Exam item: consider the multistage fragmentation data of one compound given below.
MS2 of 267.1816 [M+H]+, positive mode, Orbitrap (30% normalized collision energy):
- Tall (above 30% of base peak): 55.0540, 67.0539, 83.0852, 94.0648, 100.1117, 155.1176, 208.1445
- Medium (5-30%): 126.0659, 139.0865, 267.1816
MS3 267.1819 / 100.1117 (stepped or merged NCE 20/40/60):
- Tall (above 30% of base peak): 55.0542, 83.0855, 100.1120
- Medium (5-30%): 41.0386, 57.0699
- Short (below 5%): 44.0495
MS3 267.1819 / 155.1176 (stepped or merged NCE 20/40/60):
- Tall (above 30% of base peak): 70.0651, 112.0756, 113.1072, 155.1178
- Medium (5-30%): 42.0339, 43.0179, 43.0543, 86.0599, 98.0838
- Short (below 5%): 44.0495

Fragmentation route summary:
C13H23N4O2+, minus C7H9N3O2 gives C6H14N+
1. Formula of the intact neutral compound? C13H22N4O2
2. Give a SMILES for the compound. CC(C)CC(O)CNC(=O)Cn1cc(C2CC2)nn1
